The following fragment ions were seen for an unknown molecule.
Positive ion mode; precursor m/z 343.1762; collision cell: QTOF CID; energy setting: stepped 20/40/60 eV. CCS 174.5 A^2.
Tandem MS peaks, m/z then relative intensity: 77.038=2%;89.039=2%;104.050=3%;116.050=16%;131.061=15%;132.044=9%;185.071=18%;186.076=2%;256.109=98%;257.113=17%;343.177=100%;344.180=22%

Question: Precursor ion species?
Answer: [M+H]+
Question: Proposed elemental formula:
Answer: C18H22N4O3
Question: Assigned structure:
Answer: O=C1CCC(c2nc(-c3cccc(CN4CCOCC4)c3)no2)CN1
